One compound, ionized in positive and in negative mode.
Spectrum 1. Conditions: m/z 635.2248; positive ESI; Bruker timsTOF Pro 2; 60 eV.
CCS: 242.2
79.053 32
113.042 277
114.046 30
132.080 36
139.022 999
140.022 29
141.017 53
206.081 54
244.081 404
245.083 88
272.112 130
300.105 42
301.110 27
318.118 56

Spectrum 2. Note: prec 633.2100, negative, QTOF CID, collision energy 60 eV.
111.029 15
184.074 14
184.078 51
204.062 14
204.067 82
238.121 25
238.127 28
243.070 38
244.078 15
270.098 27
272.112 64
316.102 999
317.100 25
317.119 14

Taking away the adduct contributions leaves 317.1088 from 635.2248 as [2M+H]+, 317.1086 from 633.2100 as [2M-H]-.
1. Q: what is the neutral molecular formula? C17H19NO3S
2. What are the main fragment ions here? from the [2M+H]+ precursor, 300.105 C17H18NO2S+, 206.081 C11H12NO3+, 139.022 C7H7OS+, 132.080 C9H10N+, 113.042 C6H9S+
3. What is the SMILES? Cc1scc(C(=O)Nc2ccc(CC(C)C(=O)O)cc2)c1C
